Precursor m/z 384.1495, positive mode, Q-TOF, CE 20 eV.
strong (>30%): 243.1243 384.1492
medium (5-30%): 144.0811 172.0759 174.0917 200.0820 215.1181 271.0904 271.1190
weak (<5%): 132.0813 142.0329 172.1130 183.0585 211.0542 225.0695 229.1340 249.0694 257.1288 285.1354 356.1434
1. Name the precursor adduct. [M+H]+
2. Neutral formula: C19H21N5O2S
3. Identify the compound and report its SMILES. Cc1ccc(-n2nnc(C(=O)N3CCOCC3c3nc(C)cs3)c2C)cc1
